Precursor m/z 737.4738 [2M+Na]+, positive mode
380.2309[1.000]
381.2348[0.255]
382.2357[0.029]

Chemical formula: C21H31N3O2
Precursor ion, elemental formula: C42H62N6NaO4+
Fragment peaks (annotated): 380.2309 C21H31N3NaO2+
Instrument: Bruker timsTOF Pro 2
CE: 20 eV
CCS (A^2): 270.0
